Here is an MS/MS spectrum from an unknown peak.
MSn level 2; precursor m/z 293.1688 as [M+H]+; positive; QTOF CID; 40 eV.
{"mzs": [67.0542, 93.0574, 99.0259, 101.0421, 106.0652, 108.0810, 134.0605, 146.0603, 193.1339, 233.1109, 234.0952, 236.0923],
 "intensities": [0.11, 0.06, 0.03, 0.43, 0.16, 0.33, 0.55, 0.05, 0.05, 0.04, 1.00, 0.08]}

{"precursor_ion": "C16H25N2OS+", "formula": "C16H24N2OS", "rdbe": "6", "smiles": "CC(C)NC(=O)c1ccc(NC2CCSCC2)cc1C"}
